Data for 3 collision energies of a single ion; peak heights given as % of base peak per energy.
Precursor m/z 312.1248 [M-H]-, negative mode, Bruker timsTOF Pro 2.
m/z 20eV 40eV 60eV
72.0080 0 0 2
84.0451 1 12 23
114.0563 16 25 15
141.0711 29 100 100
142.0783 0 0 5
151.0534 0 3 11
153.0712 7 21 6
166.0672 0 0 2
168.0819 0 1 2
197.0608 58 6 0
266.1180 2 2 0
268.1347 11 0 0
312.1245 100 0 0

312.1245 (C18H18NO4-) rules the low-energy spectrum, and 141.0711 (C11H9-) rules the high-energy one.
Question: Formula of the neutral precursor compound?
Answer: C18H19NO4
Question: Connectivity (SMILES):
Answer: O=C(O)C(Cc1cccc2ccccc12)NC(=O)C1CCCO1
